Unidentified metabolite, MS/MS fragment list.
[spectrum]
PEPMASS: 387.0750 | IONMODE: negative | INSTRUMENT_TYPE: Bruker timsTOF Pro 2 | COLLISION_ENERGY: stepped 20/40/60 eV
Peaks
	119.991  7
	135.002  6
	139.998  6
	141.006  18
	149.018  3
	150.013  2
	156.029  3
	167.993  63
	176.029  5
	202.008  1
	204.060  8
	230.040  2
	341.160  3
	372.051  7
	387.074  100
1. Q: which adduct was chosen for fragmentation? [M-H]-
2. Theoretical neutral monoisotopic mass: 388.0828
3. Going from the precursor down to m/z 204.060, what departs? C8H6FNOS
4. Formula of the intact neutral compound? C18H17FN4OS2
5. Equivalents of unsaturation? 12
6. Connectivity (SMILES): CSc1ccc(NC(=O)C2CCCN2c2ncnc3sccc23)cc1F
